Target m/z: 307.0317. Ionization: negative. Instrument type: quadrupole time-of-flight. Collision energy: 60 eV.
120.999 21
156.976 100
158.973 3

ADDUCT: [M-H]-
FORMULA: C14H13ClN2O2S
SMILES: CSc1ccc(NC(=O)c2ccc(C)[nH]c2=O)cc1Cl
